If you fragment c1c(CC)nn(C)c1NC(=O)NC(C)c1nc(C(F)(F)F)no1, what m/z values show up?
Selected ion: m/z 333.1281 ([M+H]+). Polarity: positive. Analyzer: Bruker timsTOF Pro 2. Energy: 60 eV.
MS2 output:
<pre>
69.046 (35) C3H5N2+
81.045 (97)
83.025 (60)
96.056 (282) C4H6N3+
98.071 (154) C4H8N3+
109.077 (28) C6H9N2+
110.072 (33)
111.079 (149)
122.035 (108) C5H4N3O+
124.051 (999) C5H6N3O+
126.103 (154) C6H12N3+
136.051 (37) C6H6N3O+
137.059 (126)
152.082 (586) C7H10N3O+
</pre>
